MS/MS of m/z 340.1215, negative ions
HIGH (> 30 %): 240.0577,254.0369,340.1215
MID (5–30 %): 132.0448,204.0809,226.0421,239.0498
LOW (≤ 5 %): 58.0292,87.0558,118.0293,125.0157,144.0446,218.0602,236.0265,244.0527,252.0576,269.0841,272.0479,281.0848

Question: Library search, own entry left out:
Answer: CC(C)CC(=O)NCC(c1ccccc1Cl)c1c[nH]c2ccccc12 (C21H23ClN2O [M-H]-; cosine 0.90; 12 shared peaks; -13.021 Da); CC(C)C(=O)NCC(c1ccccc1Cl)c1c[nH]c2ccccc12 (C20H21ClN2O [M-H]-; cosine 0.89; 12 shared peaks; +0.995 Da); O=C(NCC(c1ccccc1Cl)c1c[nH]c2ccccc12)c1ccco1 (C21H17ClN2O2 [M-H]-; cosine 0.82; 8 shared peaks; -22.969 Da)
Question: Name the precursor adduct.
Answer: [M-H]-
Question: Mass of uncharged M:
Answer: 341.1295
Question: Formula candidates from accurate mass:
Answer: C10H24N5O4PS (+0.3 ppm), C9H20FN7O4S (+1.8 ppm), C19H20ClN3O (-2.1 ppm); 28 CHNOPSFCl formulas within 5 ppm
Question: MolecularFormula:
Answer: C19H20ClN3O
Question: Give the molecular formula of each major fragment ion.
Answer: 252.0576 C16H11ClN-; 240.0577 C15H11ClN-; 204.0809 C15H10N-; 125.0157 C7H6Cl-
Question: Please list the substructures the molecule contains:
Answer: amide; secondary amine; benzene ring; indole; aryl chloride
Question: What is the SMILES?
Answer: c12ccccc1[nH]cc2C(CNCCC(N)=O)c1ccccc1Cl
Question: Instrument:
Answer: Orbitrap ID-X
Question: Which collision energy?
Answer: 20% (normalized)
